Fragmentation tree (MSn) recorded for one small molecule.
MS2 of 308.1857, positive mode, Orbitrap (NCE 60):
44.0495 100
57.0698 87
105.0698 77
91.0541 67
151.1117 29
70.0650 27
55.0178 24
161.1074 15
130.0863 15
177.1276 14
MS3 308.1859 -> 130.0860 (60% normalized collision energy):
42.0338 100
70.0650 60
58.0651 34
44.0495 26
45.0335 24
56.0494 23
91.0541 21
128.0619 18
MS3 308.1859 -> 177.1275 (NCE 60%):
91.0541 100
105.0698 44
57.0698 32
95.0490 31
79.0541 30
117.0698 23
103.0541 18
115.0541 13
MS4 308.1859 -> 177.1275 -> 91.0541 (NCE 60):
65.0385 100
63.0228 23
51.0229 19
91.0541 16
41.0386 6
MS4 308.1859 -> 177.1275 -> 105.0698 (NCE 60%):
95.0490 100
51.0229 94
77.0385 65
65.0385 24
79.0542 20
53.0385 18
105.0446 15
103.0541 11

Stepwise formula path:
C17H26NO4+ -(C11H14O2)-> C6H12NO2+
C17H26NO4+ -(C5H9NO3)-> C12H17O+ -(C5H10O)-> C7H7+
C17H26NO4+ -(C5H9NO3)-> C12H17O+ -(C4H8O)-> C8H9+
1. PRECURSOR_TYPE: [M+H]+
2. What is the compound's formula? C17H25NO4
3. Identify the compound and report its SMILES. CC(Oc1cccc(C(C)(C)C)c1)C(=O)N(C)CCC(=O)O
